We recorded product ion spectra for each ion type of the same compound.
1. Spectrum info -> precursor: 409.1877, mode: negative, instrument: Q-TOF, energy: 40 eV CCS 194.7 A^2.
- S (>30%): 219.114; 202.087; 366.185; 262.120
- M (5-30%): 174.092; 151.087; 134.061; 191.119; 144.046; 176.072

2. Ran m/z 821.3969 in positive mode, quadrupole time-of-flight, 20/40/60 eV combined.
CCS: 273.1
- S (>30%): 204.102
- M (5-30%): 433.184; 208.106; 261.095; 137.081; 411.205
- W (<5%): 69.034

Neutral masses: 410.1950 from 409.1877 as [M-H]-; 410.1948 from 821.3969 as [2M+H]+.
Question: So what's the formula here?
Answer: C22H26N4O4
Question: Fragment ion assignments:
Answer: from the [M-H]- precursor, 366.185 C21H24N3O3-; 262.120 C13H16N3O3-; 219.114 C12H15N2O2-; 202.087 C12H12NO2-; 174.092 C11H12NO-
Question: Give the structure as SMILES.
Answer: CCC1Oc2cc(C(C)NC(=O)NCc3ccc(CC(N)=O)cc3)ccc2NC1=O
